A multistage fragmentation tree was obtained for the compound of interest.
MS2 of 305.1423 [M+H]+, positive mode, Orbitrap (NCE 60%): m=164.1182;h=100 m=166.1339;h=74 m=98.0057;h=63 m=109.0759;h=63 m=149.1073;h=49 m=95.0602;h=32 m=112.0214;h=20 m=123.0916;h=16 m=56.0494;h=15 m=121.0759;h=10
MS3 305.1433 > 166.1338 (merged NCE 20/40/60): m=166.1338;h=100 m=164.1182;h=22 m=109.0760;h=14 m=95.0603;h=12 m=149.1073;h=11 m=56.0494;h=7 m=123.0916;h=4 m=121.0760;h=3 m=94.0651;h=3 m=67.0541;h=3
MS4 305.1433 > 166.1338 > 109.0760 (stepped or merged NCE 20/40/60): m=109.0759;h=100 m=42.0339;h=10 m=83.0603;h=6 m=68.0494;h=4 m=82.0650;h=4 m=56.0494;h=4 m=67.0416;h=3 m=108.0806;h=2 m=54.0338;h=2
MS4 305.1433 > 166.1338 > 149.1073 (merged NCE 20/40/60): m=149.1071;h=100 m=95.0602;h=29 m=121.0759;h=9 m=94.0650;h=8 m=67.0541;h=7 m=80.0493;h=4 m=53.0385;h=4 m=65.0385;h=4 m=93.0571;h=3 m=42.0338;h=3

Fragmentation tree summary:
C15H21N4OS+ -(C6H5NOS)-> C9H16N3+ -(C3H7N)-> C6H9N2+
C15H21N4OS+ -(C6H5NOS)-> C9H16N3+ -(H3N)-> C9H13N2+
formula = C15H20N4OS
smiles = Cc1cc(C2CCN(C(=O)CCc3cncs3)CC2)n[nH]1
